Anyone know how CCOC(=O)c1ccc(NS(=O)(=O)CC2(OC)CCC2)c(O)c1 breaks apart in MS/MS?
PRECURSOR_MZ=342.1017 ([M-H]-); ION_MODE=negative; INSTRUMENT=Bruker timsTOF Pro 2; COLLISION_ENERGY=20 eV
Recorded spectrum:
342.1022[100] [C15H20NO6S-]; 163.0433[68] [C6H11O3S-]; 310.0760[47] [C14H16NO5S-]; 180.0665[11] [C9H10NO3-]; 131.0167[10] [C5H7O2S-]; 179.0585[5] [C9H9NO3-]
CCS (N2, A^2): 181.2
